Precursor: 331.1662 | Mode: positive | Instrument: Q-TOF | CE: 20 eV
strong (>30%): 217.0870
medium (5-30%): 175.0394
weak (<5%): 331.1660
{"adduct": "[M+H]+", "formula": "C18H22N2O4", "fragments": "217.0870 C13H13O3+, 175.0394 C10H7O3+", "groups": "amide, benzene ring, pyrrolidine", "smiles": "c1cc(OCCC)cc2c1C=C(C(=O)N1CCC(C(N)=O)C1)CO2", "name": "1-(7-propoxy-2H-chromene-3-carbonyl)pyrrolidine-3-carboxamide"}
